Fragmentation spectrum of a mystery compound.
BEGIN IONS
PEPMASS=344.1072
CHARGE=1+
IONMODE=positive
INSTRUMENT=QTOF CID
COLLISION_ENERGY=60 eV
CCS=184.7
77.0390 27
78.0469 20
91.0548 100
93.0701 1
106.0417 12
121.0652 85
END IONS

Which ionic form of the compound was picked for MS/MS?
[M+H]+
Determine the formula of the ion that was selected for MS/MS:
C17H18N3O3S+
Which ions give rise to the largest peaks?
121.0652 C8H9O+; 91.0548 C7H7+; 78.0469 C6H6+; 77.0390 C6H5+
MolecularFormula:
C17H17N3O3S
Enter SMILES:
COc1cccc(CNc2ncnc3ccc(S(C)(=O)=O)cc23)c1
